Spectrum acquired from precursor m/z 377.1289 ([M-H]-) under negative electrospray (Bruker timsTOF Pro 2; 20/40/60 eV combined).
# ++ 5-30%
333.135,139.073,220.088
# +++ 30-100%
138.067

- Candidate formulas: C17H22N4O4S (0.0 ppm), C15H30ClF2O2PS (+0.3 ppm), C19H26ClF3S (-9.0 ppm); 123 CHNOPSFCl formulas within 10 ppm
- What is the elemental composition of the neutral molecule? C17H22N4O4S
- What's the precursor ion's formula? C17H21N4O4S-
- What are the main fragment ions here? 138.067 C6H8N3O-
- Functional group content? amide, tertiary amine, sulfonamide, benzene ring, piperazine
- Elucidated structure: O=C(CN1CCN(S(=O)(=O)Cc2noc3ccccc23)CC1)NC1CC1
